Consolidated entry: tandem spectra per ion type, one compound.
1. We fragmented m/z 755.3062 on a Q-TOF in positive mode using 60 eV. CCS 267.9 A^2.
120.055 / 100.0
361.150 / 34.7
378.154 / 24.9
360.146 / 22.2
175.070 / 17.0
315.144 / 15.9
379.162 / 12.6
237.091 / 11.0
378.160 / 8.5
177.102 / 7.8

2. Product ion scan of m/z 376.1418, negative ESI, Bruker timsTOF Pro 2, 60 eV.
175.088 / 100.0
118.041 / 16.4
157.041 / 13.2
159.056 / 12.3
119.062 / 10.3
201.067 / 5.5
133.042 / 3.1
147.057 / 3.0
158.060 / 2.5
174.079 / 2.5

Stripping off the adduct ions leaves 377.1495 from 755.3062 as [2M+H]+; 377.1491 from 376.1418 as [M-H]-.
formula	C20H19N5O3
fragments	from the [2M+H]+ precursor, 378.154 C20H20N5O3+; 360.146 C20H18N5O2+; 177.102 C10H13N2O+; 120.055 C6H6N3+
smiles	O=C(CCc1nc(-c2ccccn2)no1)Nc1ccc2c(c1)CCCC(=O)N2
